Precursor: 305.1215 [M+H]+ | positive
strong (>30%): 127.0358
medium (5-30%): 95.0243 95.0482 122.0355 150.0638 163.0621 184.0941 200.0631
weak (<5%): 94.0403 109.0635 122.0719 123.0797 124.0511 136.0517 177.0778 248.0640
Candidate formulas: C12H15F3N4O2 (-1.6 ppm), C15H14F2N4O (+2.2 ppm), C14H19ClF2N2O (-3.9 ppm), C15H17FN4S (-5.2 ppm), C12H20F4O2S (+7.3 ppm); 45 CHNOPSFCl formulas within 10 ppm
MolecularFormula: C15H14F2N4O
Compound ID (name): 4-amino-N-cyclopropyl-N-[(2,6-difluorophenyl)methyl]pyrimidine-5-carboxamide
Q: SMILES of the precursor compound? Nc1ncncc1C(=O)N(Cc1c(F)cccc1F)C1CC1
Which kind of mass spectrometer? Bruker timsTOF Pro 2
Collision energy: 40 eV
CCS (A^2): 165.7
